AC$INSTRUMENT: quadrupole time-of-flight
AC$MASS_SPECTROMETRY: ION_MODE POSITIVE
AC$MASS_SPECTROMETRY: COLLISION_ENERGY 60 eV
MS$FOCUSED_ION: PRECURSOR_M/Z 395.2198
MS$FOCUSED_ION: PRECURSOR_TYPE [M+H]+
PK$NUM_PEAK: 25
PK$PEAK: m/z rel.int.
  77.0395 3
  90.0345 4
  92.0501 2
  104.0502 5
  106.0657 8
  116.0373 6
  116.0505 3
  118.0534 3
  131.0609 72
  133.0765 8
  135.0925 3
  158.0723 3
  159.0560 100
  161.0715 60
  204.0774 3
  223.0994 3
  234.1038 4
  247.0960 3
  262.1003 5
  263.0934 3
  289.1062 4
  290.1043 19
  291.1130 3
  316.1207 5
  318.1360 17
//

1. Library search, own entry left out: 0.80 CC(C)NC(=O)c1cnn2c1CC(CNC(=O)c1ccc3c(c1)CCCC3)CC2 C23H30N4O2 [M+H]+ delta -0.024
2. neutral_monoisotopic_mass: 394.2117
3. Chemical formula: C21H26N6O2
4. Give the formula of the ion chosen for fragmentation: C21H27N6O2+
5. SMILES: c12ccc(C(=O)NCC3CCn4ncc(C(=O)NC(C)C)c4C3)cc1ncn2C
